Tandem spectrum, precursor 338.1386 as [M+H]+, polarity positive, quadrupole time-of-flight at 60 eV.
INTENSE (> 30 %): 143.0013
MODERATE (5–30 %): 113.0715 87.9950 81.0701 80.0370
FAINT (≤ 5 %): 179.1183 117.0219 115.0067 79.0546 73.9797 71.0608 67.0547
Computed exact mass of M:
337.1306
Any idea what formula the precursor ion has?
C15H21ClN5O2+
Major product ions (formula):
143.0013 C5H4ClN2O+, 113.0715 C5H9N2O+, 81.0701 C6H9+, 80.0370 C4H4N2+, 79.0546 C6H7+
What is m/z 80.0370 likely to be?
C4H4N2+
Neutral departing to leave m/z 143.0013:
C10H17N3O
Neutral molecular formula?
C15H20ClN5O2
rdbe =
8
Which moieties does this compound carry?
amide; pyrazole; aryl chloride
Write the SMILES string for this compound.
CCc1nnc(CC2CCC(NC(=O)c3c(Cl)cnn3C)C2)o1
